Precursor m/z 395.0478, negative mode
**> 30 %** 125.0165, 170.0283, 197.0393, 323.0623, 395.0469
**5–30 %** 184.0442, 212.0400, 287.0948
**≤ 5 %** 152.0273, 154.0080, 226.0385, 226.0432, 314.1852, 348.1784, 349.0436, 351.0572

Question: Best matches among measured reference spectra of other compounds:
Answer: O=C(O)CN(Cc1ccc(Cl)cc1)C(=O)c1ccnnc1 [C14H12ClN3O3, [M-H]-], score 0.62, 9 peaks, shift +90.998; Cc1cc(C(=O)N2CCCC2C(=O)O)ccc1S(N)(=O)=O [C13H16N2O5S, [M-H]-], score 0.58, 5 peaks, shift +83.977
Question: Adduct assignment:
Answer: [M-H]-
Question: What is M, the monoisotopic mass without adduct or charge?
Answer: 396.0547
Question: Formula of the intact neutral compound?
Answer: C17H17ClN2O5S
Question: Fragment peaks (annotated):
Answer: 323.0623 C15H16ClN2O2S-, 212.0400 C9H10NO3S-, 197.0393 C8H9N2O2S-, 170.0283 C7H8NO2S-, 152.0273 C8H7ClN-, 125.0165 C7H6Cl-
Question: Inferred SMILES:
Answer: CNS(=O)(=O)c1ccc(C(=O)N(CC(=O)O)Cc2ccc(Cl)cc2)cc1
Question: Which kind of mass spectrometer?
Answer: Bruker timsTOF Pro 2
Question: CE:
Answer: 20 eV
Question: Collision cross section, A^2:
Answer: 195.9
